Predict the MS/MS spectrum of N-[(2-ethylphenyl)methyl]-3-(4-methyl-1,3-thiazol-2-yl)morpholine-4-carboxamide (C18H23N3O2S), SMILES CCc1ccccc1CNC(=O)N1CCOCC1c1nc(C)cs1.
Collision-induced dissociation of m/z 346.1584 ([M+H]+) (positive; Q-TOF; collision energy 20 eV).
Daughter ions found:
peak_mz | norm. int. | Ion
----- | ----- | -----
86.060 | 11 | C4H8NO+
100.022 | 28 | C4H6NS+
119.086 | 2 | C9H11+
185.075 | 100 | C8H13N2OS+
187.071 | 6 | 
346.159 | 3 | C18H24N3O2S+
